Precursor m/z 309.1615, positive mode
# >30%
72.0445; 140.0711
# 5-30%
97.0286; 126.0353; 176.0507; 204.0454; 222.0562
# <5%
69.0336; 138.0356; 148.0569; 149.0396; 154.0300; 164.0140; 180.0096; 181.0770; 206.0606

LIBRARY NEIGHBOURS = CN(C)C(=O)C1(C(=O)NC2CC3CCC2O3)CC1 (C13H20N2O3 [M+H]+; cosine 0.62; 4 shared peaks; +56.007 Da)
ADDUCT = [M+H]+
NEUTRAL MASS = 308.1536
CANDIDATE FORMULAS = C9H21FN8OS (-0.3 ppm), C16H21FN2O3 (+2.0 ppm), C16H24N2O2S (-5.3 ppm), C14H18F2N6 (-6.1 ppm), C13H25FN2O3S (-9.0 ppm); 27 CHNOPSFCl formulas within 10 ppm
FORMULA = C16H21FN2O3
GROUPS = amide, benzene ring, aryl fluoride
SMILES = O=C(Nc1ccc(OC(C)C)cc1F)C1(C(=O)N(C)C)CC1
INSTRUMENT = Bruker timsTOF Pro 2
COLLISION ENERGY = 40 eV
CCS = 177.6
